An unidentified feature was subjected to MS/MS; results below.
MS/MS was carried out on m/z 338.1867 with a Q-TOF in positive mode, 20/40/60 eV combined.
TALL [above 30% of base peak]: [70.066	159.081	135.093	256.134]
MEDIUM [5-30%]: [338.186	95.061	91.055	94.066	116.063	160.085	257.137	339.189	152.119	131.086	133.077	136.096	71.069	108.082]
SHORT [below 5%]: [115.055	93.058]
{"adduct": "[M+H]+", "formula": "C20H23N3O2", "rdbe": "11", "smiles": "Cc1ccc2c(CC(=O)N3CCCC3c3cnn(C)c3)coc2c1C"}
